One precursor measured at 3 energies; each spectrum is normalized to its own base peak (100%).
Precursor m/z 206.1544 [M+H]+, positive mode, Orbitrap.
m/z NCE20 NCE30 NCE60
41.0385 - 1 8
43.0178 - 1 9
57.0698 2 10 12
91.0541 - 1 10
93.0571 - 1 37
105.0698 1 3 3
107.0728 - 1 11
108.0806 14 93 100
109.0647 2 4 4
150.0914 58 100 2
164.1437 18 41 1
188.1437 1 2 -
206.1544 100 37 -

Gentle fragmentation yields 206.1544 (C13H20NO+) as the main ion, while stronger fragmentation makes 108.0806 (C7H10N+) the main ion.
FRAGMENTS: 164.1437 C11H18N+; 150.0914 C9H12NO+; 108.0806 C7H10N+; 107.0728 C7H9N+; 57.0698 C4H9+
FORMULA: C13H19NO
SMILES: c1(NC(C)=O)ccc(CCCC)cc1C
